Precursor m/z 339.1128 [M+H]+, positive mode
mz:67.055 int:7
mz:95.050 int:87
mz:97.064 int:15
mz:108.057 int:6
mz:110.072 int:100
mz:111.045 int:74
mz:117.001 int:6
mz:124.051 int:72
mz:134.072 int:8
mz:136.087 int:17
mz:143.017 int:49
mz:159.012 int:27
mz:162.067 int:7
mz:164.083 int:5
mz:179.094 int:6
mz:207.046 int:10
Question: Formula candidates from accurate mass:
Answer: C12H12F2N8O2 (+1.2 ppm), C14H18N4O4S (+1.9 ppm), C16H20Cl2N4 (-2.9 ppm), C12H21ClFN4O2P (-5.8 ppm); 83 CHNOPSFCl formulas within 10 ppm
Question: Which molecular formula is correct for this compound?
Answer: C14H18N4O4S
Question: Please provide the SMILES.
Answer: Cc1cc(S(=O)(=O)NC2CCN(c3ccn(C)n3)C2=O)c(C)o1
Question: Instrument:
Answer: Bruker timsTOF Pro 2
Question: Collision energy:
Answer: 40 eV
Question: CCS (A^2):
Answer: 178.2
